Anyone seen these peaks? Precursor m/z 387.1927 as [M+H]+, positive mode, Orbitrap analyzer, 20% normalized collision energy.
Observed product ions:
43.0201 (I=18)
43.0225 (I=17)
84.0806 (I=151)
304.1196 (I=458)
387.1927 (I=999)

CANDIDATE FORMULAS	C22H22N6O (-0.2 ppm), C15H32Cl2N4O3 (+0.7 ppm), C16H27ClF4N4 (-1.6 ppm), C15H28F2N2O7 (-2.7 ppm); 44 CHNOPSFCl formulas within 5 ppm
FORMULA	C22H22N6O
SMILES	Nc1ncnc2c1c(-c1ccc(Oc3ccccc3)cc1)nn2C1CCCNC1
NAME	Btk inhibitor 1
